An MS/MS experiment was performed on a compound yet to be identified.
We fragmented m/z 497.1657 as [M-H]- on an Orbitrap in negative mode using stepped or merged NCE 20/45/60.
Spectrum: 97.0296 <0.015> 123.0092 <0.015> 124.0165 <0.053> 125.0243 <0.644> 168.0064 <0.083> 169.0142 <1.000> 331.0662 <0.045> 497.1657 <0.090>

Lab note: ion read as [M-H]-, so M = 497.1657 + 1.0073 = 498.1730 Da.
Within 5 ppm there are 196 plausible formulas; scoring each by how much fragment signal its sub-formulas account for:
C18H31ClN4O10 +0.2 ppm, 100%
C23H29F2N2O6P -0.3 ppm, 100%
C17H31N4O11P +0.6 ppm, 100%
C24H29ClF2N2O5 -0.7 ppm, 100%
C23H30O12 -1.5 ppm, 99%
Coverage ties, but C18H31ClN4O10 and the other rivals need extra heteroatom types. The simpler C23H30O12 is right (-1.5 ppm; RDBE 9).
Main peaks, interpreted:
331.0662 C13H15O10-, loss of C10H14O2
169.0142 C7H5O5-, loss of C16H24O7; gallate
168.0064 C7H4O5-, loss of C16H25O7
125.0243 C6H5O3-, loss of C17H24O9
124.0165 C6H4O3-, loss of C17H25O9
Parts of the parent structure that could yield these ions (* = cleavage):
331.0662 *OCC1OC(Oc2cc(C(=O)O)cc(O)c2O)C(O)C(O)C1O
169.0142 *Oc1cc(C(=O)O)cc(O)c1O
168.0064 *Oc1cc(C(=O)O)cc(O)c1O
125.0243 *Oc1cc(*)cc(O)c1O
Biosynthetic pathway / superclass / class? Shikimates and Phenylpropanoids > Phenolic acids (C6-C1)
Known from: Eucalyptus globulus, Eucalyptus cypellocarpa and 1 more
Output: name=cypellocarpin A; formula=C23H30O12; smiles=CC(C)(O)C1CC=C(C(=O)OCC2OC(Oc3cc(C(=O)O)cc(O)c3O)C(O)C(O)C2O)CC1
